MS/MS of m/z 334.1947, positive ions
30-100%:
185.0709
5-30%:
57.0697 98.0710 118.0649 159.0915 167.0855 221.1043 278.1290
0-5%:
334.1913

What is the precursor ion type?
[M+H]+
Formulas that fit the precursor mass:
C18H27N3OS (-0.2 ppm), C13H27F4N3S (+3.7 ppm), C13H22F3N7 (-4.4 ppm), C11H24FN9S (+4.4 ppm); 13 CHNOPSFCl formulas within 5 ppm
Identify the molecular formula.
C18H27N3OS
What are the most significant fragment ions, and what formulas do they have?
118.0649 C8H8N+; 57.0697 C4H9+
Enter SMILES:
O=C(CC1CCCC1)N1CCN(Cc2nc(C3CC3)cs2)CC1
Instrument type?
Orbitrap ID-X
Collision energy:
NCE 45%
